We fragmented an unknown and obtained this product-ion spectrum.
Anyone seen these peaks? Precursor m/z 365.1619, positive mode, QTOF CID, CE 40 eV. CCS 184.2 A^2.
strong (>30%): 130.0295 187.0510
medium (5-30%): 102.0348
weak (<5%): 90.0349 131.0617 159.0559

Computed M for [M+H]+: 365.1619 - 1.0073 = 364.1546
Even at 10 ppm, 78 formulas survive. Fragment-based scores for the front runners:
C17H21FN4O4 -0.2 ppm, 100%
C13H20N10OS +1.1 ppm, 100%
C18H25N2O4P -1.6 ppm, 100%
C19H25ClN2O3 -2.1 ppm, 100%
C20H20N4O3 +3.0 ppm, 100%
Equal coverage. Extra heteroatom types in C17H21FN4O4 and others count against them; C20H20N4O3 stands (+3.0 ppm, RDBE 13).
Peak-by-peak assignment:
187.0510 C10H7N2O2+, loss of C10H14N2O
130.0295 C8H4NO+, loss of C12H17N3O2
102.0348 C7H4N+, loss of C13H17N3O3
Substructures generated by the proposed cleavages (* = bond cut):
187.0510 *C(=O)c1ccccc1-c1nc(C)no1
Assigned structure Cc1noc(-c2ccccc2C(=O)N2CCN(c3ccccc3O)CC2)n1; molecular formula C20H20N4O3.
